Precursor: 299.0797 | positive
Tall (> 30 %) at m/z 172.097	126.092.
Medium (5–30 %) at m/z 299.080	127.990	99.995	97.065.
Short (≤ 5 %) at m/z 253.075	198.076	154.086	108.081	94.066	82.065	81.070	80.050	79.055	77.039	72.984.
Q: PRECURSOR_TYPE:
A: [M+H]+
Q: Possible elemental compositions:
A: C13H15ClN2O4 (+1.3 ppm), C7H16ClN6O3P (+4.8 ppm), C11H19FO4S2 (+5.2 ppm), C13H16Cl2N4 (-9.3 ppm); 51 CHNOPSFCl formulas within 10 ppm
Q: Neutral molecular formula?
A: C13H15ClN2O4
Q: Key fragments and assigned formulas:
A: 172.097 C8H14NO3+, 127.990 C5H3ClNO+, 126.092 C7H12NO+
Q: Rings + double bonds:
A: 7
Q: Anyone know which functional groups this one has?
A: carboxylic acid; amide; pyrrolidine; aryl chloride
Q: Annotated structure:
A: O=C(c1cc(Cl)c[nH]1)N1CC2COCCC2(C(=O)O)C1
Q: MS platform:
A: Bruker timsTOF Pro 2
Q: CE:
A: stepped 20/40/60 eV
Q: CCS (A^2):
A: 165.4
